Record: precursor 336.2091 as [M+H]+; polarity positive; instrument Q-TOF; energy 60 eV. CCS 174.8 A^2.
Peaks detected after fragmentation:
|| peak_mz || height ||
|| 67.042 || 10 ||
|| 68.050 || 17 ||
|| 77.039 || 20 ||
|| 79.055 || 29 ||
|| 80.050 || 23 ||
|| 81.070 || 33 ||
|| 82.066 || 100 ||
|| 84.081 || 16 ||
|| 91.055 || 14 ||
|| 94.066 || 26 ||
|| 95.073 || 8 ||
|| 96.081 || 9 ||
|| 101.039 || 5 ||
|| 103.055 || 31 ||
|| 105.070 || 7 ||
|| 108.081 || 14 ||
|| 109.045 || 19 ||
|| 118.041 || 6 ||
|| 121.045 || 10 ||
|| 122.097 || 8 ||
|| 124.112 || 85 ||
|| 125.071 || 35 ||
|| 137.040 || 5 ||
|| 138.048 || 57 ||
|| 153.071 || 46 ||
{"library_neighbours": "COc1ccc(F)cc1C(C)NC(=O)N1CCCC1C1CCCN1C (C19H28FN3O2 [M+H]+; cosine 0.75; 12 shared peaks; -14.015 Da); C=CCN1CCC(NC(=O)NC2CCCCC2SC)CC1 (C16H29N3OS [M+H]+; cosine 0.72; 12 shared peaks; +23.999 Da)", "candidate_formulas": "C19H30NO2P (+1.2 ppm), C18H26FN3O2 (+2.7 ppm), C13H26F5N3O (+6.6 ppm), C13H24F3N7 (-8.1 ppm), C23H26FN (-9.3 ppm); 21 CHNOPSFCl formulas within 10 ppm", "formula": "C18H26FN3O2", "precursor_ion": "C18H27FN3O2+", "diagnostic_ions": "109.045 = fluorobenzyl, 91.055 = benzyl/tropylium, 77.039 = phenyl", "smiles": "COc1ccc(CCNC(=O)NC2CC(C)N(C3CC3)C2)cc1F"}
